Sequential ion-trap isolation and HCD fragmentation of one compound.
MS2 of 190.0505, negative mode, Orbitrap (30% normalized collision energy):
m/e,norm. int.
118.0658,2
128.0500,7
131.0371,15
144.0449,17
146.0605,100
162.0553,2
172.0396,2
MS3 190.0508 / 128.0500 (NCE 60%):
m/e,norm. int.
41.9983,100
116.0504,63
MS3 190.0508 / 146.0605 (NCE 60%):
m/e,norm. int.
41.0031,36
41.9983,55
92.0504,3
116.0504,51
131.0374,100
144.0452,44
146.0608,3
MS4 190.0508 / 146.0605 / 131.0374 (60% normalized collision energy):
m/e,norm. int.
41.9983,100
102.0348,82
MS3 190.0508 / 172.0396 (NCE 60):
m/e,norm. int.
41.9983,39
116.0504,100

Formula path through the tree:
C10H8NO3-, minus CH2O3 gives C9H6N-
C10H8NO3-, minus CO2 gives C9H8NO-, minus CH3 gives C8H5NO-
C10H8NO3-, minus H2O gives C10H6NO2-
ADDUCT: [M-H]-
FORMULA: C10H9NO3
SMILES: O=C(O)CC1C(=O)Nc2ccccc21
NAME: Oxindole-3-acetic acid
